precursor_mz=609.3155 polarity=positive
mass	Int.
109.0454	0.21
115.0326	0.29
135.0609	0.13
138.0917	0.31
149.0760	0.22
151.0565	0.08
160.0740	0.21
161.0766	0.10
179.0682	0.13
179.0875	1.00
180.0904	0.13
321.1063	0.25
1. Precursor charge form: [2M+Na]+
2. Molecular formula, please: C16H23NO4
3. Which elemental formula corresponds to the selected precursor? C32H46N2NaO8+
4. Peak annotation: 179.0682 C8H12NaO3+, 160.0740 C8H11NNaO+, 138.0917 C8H12NO+
5. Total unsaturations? 6
6. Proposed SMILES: CCOc1ccccc1NC(=O)CC(CC)(CC)C(=O)O
7. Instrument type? Bruker timsTOF Pro 2
8. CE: 60 eV
9. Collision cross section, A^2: 242.8
